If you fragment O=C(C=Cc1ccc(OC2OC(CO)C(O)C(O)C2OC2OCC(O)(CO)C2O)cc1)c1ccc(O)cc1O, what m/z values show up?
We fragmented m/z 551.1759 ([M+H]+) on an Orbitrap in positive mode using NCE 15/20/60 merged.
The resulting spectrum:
{419.1334 [0.13] C21H23O9+, 257.0808 [1.00] C15H13O4+, 211.0752 [0.04] C14H11O2+, 147.0436 [0.23] C9H7O2+, 137.0229 [0.50] C7H5O3+, 133.0492 [0.05] C5H9O4+, 119.0487 [0.04] C8H7O+, 115.0386 [0.04] C5H7O3+}
